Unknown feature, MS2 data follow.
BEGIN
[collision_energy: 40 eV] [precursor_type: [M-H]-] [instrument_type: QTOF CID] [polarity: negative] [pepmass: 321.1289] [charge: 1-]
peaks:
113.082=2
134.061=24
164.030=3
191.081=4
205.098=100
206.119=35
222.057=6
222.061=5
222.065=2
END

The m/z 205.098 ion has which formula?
C11H13N2O2-
Identify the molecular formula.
C16H22N2O3S
Unsaturation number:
7
Write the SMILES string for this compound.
CCCC(=O)N1CSCC1C(=O)NCc1cccc(OC)c1
